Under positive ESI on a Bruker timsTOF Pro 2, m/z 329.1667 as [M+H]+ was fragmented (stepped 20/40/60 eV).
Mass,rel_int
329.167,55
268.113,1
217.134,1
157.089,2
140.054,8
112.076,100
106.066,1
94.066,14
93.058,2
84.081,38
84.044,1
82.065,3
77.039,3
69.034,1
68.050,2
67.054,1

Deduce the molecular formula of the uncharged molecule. C19H21FN2O2. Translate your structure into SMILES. O=C(Nc1cccc(COc2cccc(F)c2)c1)C1CCNCC1.
